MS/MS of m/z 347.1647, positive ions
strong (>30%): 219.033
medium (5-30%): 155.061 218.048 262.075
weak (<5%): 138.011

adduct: [M+H]+
formula: C18H23ClN4O
groups: amide; secondary amine; benzene ring; piperazine; pyrazole; aryl chloride
smiles: Cc1cn(-c2ccccc2Cl)nc1C(=O)N1CCNC(C(C)C)C1
instrument: Bruker timsTOF Pro 2
collision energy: 40 eV
